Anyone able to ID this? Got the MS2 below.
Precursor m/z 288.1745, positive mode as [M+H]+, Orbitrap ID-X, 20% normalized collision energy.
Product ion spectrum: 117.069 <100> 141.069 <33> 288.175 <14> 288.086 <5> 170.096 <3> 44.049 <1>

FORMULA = C21H21N
SMILES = CN(CC=Cc1ccccc1)Cc1cccc2ccccc12
NAME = Naftifine
